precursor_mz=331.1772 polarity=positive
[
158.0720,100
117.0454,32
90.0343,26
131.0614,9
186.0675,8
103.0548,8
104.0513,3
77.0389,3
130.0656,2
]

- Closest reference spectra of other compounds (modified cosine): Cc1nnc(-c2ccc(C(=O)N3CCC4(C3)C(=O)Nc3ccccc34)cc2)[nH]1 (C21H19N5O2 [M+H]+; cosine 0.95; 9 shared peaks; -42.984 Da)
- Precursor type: [M+H]+
- Give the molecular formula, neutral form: C17H22N4O3
- Assign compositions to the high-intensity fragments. 186.0675 C10H8N3O+; 158.0720 C9H8N3+
- Inferred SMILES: COC(=O)CCN(C(=O)c1cccc(-c2n[nH]c(C)n2)c1)C(C)C
- Instrument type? Bruker timsTOF Pro 2
- CE: 60 eV
- Collision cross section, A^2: 180.2
